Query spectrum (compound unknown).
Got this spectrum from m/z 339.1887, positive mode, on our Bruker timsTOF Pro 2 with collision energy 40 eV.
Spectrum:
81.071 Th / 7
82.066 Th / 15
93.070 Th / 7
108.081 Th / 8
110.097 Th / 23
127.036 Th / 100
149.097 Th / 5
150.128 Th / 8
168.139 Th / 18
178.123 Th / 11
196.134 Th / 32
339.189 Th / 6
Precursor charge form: [M+H]+
What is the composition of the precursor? C18H25F2N2O2+
Neutral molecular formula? C18H24F2N2O2
SMILES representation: O=C(NCc1ccc(F)cc1F)C1CCOC1CC1CCNCC1
